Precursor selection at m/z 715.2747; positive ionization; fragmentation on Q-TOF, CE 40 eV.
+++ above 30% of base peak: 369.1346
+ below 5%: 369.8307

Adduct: [2M+Na]+
Formula: C20H18N4O2
